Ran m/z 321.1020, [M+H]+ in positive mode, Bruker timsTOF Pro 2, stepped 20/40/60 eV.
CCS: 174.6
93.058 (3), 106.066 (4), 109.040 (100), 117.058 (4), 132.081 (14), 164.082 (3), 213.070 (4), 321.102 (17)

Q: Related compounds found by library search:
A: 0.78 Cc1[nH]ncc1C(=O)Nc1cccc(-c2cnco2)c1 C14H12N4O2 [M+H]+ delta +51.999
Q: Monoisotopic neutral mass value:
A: 320.0943
Q: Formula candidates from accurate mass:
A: C14H16N4O3S (+1.3 ppm), C16H17ClF4 (-2.4 ppm), C17H18FO3P (-9.5 ppm); 72 CHNOPSFCl formulas within 10 ppm
Q: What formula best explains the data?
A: C14H16N4O3S
Q: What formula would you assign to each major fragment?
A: 213.070 C9H13N2O2S+; 164.082 C8H10N3O+; 109.040 C5H5N2O+
Q: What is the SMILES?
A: Cc1cc(C(=O)N2CC(S(=O)(=O)Nc3ccccc3)C2)[nH]n1
